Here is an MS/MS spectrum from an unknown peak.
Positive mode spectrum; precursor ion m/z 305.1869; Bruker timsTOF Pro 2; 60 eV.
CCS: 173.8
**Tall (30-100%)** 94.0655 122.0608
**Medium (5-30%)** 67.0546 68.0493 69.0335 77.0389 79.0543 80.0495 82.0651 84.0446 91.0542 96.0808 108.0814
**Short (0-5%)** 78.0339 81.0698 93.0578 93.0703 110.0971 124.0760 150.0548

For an [M+H]+ ion, the uncharged species has mass 305.1869 - 1.0073 = 304.1796 Da.
16 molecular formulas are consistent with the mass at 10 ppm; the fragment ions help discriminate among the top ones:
C10H24N8OS +0.8 ppm, 98%
C17H24N2O3 +3.1 ppm, 98%
C11H25N6O2P +6.5 ppm, 100%
C10H21FN8O2 +8.1 ppm, 100%
C12H22F2N6O -8.9 ppm, 98%
Candidate C17H24N2O3 preferred (+3.1 ppm, RDBE 7); candidates such as C11H25N6O2P achieve the same coverage only with more heteroatom kinds.
Fragment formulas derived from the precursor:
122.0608 C7H8NO+, loss of C10H17NO2
96.0808 C6H10N+, loss of C11H15NO3
94.0655 C6H8N+, loss of C11H17NO3
84.0446 C4H6NO+, loss of C13H19NO2
77.0389 C6H5+, loss of C11H20N2O3
Assign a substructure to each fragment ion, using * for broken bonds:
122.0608 *c1oc(C2CC2)nc1C
Record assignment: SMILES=C1CC1c1nc(C)c(C(=O)N2CCCC3(CCCCO3)C2)o1; formula=C17H24N2O3
